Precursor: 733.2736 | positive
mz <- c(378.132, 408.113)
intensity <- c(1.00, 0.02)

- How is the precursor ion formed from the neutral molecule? [2M+Na]+
- Provide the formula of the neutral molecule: C20H21NO5
- Which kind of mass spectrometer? Bruker timsTOF Pro 2
- Which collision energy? stepped 20/40/60 eV
- Collision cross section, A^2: 252.4
